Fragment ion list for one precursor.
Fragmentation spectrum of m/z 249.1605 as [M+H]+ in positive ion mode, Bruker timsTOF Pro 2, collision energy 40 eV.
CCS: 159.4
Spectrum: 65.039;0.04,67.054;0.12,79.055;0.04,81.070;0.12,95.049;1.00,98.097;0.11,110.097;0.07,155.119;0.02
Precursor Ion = C14H21N2O2+
Fragments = 110.097 C7H12N+, 98.097 C6H12N+, 95.049 C6H7O+, 81.070 C6H9+, 79.055 C6H7+, 67.054 C5H7+, 65.039 C5H5+
Formula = C14H20N2O2
Smiles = O=C1CN(C(=O)C2=CCCC2)C2CCCCC2N1
